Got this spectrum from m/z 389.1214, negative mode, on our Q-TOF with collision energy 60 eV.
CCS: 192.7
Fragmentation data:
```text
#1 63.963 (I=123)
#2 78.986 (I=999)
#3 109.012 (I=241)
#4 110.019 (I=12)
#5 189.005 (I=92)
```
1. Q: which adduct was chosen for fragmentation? [M+HCOO]-
2. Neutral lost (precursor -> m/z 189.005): C9H16N2O3
3. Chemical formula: C15H24N2O3S2
4. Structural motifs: amide; sulfone; primary amine; piperidine; thiophene
5. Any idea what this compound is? 1-{1-[4-(methanesulfonylmethyl)-5-methylthiophene-2-carbonyl]-3-methylpiperidin-2-yl}methanamine
6. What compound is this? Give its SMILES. Cc1sc(C(=O)N2CCCC(C)C2CN)cc1CS(C)(=O)=O
